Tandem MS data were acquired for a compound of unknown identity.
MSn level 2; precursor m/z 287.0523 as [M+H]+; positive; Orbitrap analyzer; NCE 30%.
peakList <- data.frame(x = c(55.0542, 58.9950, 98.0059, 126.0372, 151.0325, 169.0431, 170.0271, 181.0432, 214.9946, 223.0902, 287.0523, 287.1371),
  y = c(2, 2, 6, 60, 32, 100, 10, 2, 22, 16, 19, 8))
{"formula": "C11H14N2O3S2", "smiles": "O=C(NS(=O)(=O)C1CCC1)c1cnc(C2CC2)s1"}
